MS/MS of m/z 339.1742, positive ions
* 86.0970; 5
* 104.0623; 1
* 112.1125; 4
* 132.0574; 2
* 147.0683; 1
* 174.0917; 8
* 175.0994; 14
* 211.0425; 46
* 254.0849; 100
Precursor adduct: [M+H]+
Formulas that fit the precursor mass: C17H26N2O3S (+1.5 ppm), C19H24F2O3 (-7.2 ppm), C9H23ClN10O2 (-7.3 ppm); 43 CHNOPSFCl formulas within 10 ppm
Proposed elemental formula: C17H26N2O3S
Peak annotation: 254.0849 C12H16NO3S+, 211.0425 C10H11O3S+, 175.0994 C11H13NO+, 174.0917 C11H12NO+, 112.1125 C7H14N+, 86.0970 C5H12N+
Annotated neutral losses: C5H11N (piperidine) to 254.0849
Connectivity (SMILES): CCc1ccc(C(=O)NCCN2CCCCC2)cc1S(C)(=O)=O
MS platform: Bruker timsTOF Pro 2
CE: 40 eV
Collision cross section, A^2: 189.7
